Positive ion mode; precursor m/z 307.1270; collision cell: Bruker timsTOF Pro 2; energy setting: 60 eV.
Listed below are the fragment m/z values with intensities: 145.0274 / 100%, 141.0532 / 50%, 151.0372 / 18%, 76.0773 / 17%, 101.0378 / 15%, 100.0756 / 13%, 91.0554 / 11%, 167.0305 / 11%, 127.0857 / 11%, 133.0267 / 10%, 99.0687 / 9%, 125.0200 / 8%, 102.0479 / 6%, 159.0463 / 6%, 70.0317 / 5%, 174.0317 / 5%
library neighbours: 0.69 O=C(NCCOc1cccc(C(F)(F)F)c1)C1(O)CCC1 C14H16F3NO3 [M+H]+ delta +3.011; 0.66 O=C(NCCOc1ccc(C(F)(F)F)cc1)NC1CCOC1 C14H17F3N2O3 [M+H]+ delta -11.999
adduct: [M+H]+
formula: C13H17F3N2O3
fragments: 167.0305 C9H5F2O+; 145.0274 C9H5O2+; 133.0267 C6H4F3+; 127.0857 C6H11N2O+; 101.0378 C8H5+; 100.0756 C5H10NO+; 99.0687 C5H9NO+; 76.0773 C3H10NO+
rdbe: 5
smiles: C(NC(=O)NCCOc1ccc(C(F)(F)F)cc1)C(C)O
